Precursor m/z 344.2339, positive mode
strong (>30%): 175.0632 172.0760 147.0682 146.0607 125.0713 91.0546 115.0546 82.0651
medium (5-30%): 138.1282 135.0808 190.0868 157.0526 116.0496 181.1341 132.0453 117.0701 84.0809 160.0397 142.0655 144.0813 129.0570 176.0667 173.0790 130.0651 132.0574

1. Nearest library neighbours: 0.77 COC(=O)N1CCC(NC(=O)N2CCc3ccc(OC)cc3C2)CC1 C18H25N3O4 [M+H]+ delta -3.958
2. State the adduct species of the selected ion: [M+H]+
3. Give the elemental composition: C20H29N3O2
4. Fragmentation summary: 175.0632 C10H9NO2+, 172.0760 C11H10NO+, 147.0682 C9H9NO+, 146.0607 C9H8NO+, 125.0713 C6H9N2O+, 115.0546 C9H7+, 91.0546 C7H7+, 82.0651 C5H8N+
5. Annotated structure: C=C(C)CN1CCC(NC(=O)N2CCc3ccc(OC)cc3C2)CC1
6. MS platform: Bruker timsTOF Pro 2
7. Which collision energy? 60 eV
8. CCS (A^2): 189.2
